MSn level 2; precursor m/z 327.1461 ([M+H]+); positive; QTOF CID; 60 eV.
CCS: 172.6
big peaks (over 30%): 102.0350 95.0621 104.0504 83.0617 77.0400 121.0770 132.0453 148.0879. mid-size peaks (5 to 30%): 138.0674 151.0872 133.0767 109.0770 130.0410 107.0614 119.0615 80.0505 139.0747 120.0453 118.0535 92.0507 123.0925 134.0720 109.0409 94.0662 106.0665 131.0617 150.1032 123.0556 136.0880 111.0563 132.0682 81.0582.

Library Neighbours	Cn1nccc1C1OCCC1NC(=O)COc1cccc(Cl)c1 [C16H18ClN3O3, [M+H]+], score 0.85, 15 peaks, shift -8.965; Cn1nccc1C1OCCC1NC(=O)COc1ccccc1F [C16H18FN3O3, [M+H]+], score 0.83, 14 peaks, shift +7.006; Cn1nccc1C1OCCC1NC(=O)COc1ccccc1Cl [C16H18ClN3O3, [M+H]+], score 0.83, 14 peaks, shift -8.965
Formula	C17H18N4O3
Fragments	104.0504 C7H6N+, 102.0350 C7H4N+, 95.0621 C5H7N2+
Name	2-(2-cyanophenoxy)-N-[(2S,3S)-2-(1-methyl-1H-pyrazol-5-yl)oxolan-3-yl]acetamide
Smiles	c1(OCC(=O)NC2CCOC2c2ccnn2C)ccccc1C#N
